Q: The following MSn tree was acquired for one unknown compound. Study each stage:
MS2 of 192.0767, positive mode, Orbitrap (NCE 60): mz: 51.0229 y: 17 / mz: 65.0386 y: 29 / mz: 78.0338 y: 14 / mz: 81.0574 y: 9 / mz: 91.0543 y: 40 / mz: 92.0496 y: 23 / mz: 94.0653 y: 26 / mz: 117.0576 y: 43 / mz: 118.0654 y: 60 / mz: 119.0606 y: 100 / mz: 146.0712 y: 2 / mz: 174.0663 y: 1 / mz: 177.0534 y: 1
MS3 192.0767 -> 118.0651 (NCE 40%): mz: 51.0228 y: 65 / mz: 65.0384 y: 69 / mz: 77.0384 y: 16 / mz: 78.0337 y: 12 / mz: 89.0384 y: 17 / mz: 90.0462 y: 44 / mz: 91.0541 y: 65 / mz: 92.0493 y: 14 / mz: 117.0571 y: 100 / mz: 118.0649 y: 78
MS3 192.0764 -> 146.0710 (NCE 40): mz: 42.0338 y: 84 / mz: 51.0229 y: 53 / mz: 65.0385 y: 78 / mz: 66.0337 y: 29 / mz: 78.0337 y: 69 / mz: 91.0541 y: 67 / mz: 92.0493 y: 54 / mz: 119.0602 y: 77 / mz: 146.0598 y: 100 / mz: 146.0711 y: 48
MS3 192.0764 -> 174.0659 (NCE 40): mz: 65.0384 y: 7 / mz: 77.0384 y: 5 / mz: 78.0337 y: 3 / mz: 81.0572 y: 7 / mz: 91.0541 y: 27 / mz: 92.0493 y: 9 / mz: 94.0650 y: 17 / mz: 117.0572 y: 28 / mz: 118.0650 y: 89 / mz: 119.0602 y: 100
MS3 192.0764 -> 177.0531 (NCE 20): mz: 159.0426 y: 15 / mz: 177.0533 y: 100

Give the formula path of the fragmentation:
C9H10N3O2+ -(CH2O2)-> C8H8N3+
C9H10N3O2+ -(H2O)-> C9H8N3O+
C9H10N3O2+ -(CH3)-> C8H7N3O2+
{"adduct": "[M+H]+", "formula": "C9H9N3O2", "smiles": "Cn1ccc(-c2cc(C(=O)O)[nH]n2)c1"}
